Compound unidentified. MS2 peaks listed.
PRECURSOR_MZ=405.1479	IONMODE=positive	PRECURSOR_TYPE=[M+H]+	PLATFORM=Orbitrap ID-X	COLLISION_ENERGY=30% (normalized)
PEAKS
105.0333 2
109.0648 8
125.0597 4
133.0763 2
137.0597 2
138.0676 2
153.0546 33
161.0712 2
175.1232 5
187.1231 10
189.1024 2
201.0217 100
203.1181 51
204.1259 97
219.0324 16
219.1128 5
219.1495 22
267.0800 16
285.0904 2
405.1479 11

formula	C20H24N2O5S
smiles	COc1ccc(S(=O)(=O)Nc2ccc(C)c(N3CCCCC3=O)c2)c(OC)c1
